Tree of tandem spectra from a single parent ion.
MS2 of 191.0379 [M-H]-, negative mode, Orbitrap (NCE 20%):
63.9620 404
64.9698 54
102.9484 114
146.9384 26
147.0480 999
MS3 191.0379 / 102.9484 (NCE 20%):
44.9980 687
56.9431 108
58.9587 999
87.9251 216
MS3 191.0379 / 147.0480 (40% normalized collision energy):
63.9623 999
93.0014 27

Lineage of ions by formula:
C7H11O4S-, minus CO2 gives C6H11O2S-
Which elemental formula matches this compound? C7H12O4S
Candidate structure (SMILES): O=C(O)C1CCCCCS1(=O)=O
So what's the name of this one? 1,1-Dioxothiepane-2-carboxylic acid
